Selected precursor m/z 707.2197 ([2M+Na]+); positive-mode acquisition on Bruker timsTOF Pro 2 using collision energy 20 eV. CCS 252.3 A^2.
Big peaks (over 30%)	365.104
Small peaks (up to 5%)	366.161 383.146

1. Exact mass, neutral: 342.1150
2. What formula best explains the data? C17H18N4O2S
